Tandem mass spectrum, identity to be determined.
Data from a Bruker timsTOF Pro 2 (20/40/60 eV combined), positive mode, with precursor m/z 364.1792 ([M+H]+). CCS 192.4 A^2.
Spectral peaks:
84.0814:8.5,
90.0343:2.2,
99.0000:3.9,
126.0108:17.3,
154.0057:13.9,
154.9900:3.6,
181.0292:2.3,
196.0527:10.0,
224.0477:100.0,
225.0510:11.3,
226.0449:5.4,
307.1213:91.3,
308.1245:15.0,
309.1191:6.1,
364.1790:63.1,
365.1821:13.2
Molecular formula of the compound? C19H26ClN3O2. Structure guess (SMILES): CC(C)C(=O)Nc1ccc(Cl)c(C(=O)N(CC2CCCN2)C2CC2)c1.
